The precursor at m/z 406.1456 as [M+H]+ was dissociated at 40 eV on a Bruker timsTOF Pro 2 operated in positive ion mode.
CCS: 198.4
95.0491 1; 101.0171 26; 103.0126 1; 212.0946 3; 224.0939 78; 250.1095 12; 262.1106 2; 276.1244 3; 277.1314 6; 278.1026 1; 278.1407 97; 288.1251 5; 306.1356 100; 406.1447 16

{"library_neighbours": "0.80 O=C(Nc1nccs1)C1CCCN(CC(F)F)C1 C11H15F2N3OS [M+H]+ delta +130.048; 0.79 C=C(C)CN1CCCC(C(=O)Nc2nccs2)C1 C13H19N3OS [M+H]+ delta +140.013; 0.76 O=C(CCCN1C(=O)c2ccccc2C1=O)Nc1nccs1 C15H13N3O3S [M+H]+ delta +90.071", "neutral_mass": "405.1372", "formula": "C20H19N7OS", "fragments": "306.1356 C17H16N5O+, 278.1407 C16H16N5+, 250.1095 C14H12N5+, 224.0939 C12H10N5+, 101.0171 C3H5N2S+", "smiles": "O=C(Nc1nccs1)C1CCN(c2ncnc3c2cnn3-c2ccccc2)CC1"}
